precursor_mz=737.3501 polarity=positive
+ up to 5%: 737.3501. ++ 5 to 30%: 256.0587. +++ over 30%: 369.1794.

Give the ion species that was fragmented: [2M+H]+. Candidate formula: C19H23F3N2O2. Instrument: Bruker timsTOF Pro 2. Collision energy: 20/40/60 eV combined. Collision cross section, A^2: 255.7.
